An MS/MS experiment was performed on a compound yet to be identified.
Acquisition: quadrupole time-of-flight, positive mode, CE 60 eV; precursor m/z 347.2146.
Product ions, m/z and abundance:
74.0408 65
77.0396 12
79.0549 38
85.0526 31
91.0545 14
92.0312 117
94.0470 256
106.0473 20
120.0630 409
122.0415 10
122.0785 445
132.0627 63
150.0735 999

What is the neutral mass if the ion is [M+H]+? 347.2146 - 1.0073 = 346.2073 Da.
Taking C17H28F2N2O3 from the 29 candidates at 10 ppm (+1.5 ppm error, RDBE 4).
With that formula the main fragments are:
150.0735 C6H10F2NO+, loss of C11H19NO2
132.0627 C6H8F2N+, loss of C11H21NO3
122.0785 C5H10F2N+, loss of C12H19NO3
120.0630 C5H8F2N+, loss of C12H21NO3
94.0470 C3H6F2N+, loss of C14H23NO3
92.0312 C3H4F2N+, loss of C14H25NO3
85.0526 C4H7NO+, loss of C13H22F2NO2
74.0408 C3H5FN+, loss of C14H24FNO3
ID: CCOC1CC(NC(=O)C2COCCN2CC(F)F)C12CCCC2  FORMULA: C17H28F2N2O3
